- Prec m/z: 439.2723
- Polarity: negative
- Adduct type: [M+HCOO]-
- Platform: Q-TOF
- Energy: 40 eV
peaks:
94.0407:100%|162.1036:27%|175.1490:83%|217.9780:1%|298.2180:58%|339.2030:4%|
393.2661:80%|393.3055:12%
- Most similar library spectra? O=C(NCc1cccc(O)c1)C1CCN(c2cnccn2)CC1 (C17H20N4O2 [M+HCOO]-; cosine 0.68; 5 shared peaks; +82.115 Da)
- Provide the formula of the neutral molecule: C24H34N4O
- Fragment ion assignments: 393.2661 C24H33N4O-; 298.2180 C20H28NO-; 175.1490 C13H19-; 162.1036 C9H12N3-; 94.0407 C4H4N3-
- What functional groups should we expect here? amide, benzene ring, piperidine
- SMILES: Cc1cc(C(C)(C)C)cc(C)c1CCNC(=O)C1CCN(c2cnccn2)CC1
